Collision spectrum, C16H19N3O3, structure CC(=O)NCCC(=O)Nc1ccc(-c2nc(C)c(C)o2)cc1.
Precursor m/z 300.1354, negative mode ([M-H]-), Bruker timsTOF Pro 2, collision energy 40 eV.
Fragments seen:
- +++ (above 30% of base peak): 187.0877 [C11H11N2O-],118.0667 [C8H8N-]
- ++ (5-30%): 117.0468
- + (below 5%): 146.0610 [C9H8NO-],258.1249 [C14H16N3O2-]
Ion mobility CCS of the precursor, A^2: 183.2
